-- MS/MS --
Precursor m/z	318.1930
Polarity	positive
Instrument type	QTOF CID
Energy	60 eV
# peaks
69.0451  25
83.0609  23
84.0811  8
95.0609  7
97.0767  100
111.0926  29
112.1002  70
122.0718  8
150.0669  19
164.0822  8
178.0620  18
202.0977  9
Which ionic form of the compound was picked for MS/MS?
[M+H]+
Formula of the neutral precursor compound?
C16H23N5O2
Best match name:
1-ethyl-2-(1H-imidazol-2-yl)-4-[5-(propan-2-yl)-1,2-oxazole-3-carbonyl]piperazine
2D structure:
CCN1CCN(C(=O)c2cc(C(C)C)on2)CC1c1ncc[nH]1
